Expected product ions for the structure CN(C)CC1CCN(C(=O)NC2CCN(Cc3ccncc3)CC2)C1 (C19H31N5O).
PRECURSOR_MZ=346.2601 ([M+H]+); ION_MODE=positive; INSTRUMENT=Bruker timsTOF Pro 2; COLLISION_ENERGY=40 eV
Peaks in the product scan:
84.081 0.05, 92.050 0.08, 129.139 0.10, 155.118 0.05, 173.108 0.11, 175.123 0.92, 190.098 0.04, 218.130 1.00
Collision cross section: 191.3
